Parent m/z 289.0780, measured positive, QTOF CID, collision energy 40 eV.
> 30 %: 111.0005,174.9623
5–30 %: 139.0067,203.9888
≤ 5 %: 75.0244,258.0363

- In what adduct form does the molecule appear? [M+H]+
- Neutral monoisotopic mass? 288.0699
- What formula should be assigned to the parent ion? C12H18ClN2O2S+
- Key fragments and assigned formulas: 258.0363 C11H13ClNO2S+; 203.9888 C7H7ClNO2S+; 174.9623 C6H4ClO2S+; 111.0005 C4H3N2S+
- Which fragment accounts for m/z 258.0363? C11H13ClNO2S+
- Determine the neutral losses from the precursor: CH5N (methylamine) to 258.0363
- Write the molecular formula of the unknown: C12H17ClN2O2S
- How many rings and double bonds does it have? 5
- Structural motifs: secondary amine, sulfonamide, benzene ring, piperidine, aryl chloride
- Elucidated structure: CNC1CCCN(S(=O)(=O)c2ccc(Cl)cc2)C1
